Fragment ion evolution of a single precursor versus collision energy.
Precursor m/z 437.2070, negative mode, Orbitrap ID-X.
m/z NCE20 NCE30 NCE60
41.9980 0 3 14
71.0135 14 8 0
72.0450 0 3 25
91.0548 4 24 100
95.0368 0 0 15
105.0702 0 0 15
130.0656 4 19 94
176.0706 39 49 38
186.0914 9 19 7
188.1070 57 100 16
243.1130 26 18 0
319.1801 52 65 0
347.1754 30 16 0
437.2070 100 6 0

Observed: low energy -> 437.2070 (C25H29N2O5-) base peak; high energy -> 91.0548 (C7H7-) base peak.
Adduct	[M-H]-
Fragments	347.1754 C22H23N2O2-; 319.1801 C21H23N2O-; 243.1130 C14H15N2O2-; 188.1070 C12H14NO-; 186.0914 C12H12NO-; 176.0706 C10H10NO2-; 130.0656 C9H8N-; 105.0702 C8H9-
Formula	C25H30N2O5
Class	Carboxylic acids and derivatives / Amino acids, peptides, and analogues
Name	quinapril
Smiles	CCOC(=O)C(CCc1ccccc1)NC(C)C(=O)N1Cc2ccccc2CC1C(=O)O
